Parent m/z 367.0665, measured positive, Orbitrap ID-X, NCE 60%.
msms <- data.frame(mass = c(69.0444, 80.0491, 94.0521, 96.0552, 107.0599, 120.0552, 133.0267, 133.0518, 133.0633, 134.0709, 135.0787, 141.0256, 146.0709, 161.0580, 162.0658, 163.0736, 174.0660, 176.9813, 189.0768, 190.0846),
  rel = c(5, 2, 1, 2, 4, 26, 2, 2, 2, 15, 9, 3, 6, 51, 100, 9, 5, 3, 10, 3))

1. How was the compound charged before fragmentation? [M+H]+
2. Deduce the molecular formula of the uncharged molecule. C15H12F2N4O3S
3. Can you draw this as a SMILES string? O=c1c2c(nc3cc[nH]n13)CCN(S(=O)(=O)c1cc(F)cc(F)c1)C2
